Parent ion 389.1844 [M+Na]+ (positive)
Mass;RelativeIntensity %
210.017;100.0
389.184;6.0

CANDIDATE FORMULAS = C17H29F3N2OS (-0.2 ppm), C22H26N2O3 (+2.3 ppm), C16H27N6O2P (+5.1 ppm); 49 CHNOPSFCl formulas within 10 ppm
FORMULA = C22H26N2O3
FRAGMENTS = 210.017 C10H5NNaO3+
SMILES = C1CCN(C(=O)c2ccc(-c3ccco3)[nH]c2=O)C1CC1CC2CCC1C2
NAME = 3-[2-({bicyclo[2.2.1]heptan-2-yl}methyl)pyrrolidine-1-carbonyl]-6-(furan-2-yl)-1,2-dihydropyridin-2-one
INSTRUMENT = Bruker timsTOF Pro 2
COLLISION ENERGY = 40 eV
CCS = 202.8
